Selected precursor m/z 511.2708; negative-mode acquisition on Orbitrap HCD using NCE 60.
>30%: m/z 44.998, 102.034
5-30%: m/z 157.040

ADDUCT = [M+HCOO]-
FORMULA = C30H34N4O
SMILES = N#Cc1ccc(CNC(=O)CCCCCN2CCN(c3ccccc3-c3ccccc3)CC2)cc1
